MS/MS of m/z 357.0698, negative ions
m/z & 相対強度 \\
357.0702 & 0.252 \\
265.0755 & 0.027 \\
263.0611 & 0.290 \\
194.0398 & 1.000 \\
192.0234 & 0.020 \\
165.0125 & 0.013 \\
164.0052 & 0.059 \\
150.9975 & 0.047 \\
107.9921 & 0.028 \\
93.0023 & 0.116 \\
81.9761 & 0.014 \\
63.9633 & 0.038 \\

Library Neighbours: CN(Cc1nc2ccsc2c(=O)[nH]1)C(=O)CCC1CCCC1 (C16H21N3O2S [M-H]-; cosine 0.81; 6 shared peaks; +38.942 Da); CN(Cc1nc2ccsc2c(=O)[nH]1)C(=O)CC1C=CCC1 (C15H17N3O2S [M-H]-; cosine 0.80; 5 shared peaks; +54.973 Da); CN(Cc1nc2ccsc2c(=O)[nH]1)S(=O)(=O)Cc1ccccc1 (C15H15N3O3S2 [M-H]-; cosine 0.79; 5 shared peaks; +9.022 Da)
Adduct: [M-H]-
Formula: C13H18N4O4S2
Smiles: CCS(=O)(=O)N(C)CC(=O)N(C)Cc1nc2ccsc2c(=O)[nH]1
Instrument: Bruker timsTOF Pro 2
Collision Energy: 20/40/60 eV combined
Ccs: 179.7
